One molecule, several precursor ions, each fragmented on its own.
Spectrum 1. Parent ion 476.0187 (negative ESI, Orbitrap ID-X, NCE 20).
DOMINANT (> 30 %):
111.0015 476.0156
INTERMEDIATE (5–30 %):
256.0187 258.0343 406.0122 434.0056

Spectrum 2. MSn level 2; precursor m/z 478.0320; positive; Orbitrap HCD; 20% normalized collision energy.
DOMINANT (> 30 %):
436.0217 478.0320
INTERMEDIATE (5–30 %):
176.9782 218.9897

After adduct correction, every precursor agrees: 477.0260 from 476.0187 as [M-H]-; 477.0247 from 478.0320 as [M+H]+.
{"formula": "C15H13F6N3O4S2", "fragments": "from the [M-H]- precursor, 434.0056 C13H10F6N3O3S2-, 406.0122 C12H10F6N3O2S2-", "class": "Sulfanilides", "smiles": "CC(=O)Nc1nc(C)c(S(=O)(=O)Nc2ccc(C(O)(C(F)(F)F)C(F)(F)F)cc2)s1"}
